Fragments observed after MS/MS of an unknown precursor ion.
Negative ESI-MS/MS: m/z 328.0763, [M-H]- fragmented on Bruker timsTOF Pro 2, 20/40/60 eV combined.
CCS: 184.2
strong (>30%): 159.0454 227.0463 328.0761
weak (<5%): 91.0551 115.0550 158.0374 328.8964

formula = C16H15N3O3S
smiles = Cc1ccc2oc(C(=O)Nc3nnc(C(C)C)s3)cc(=O)c2c1
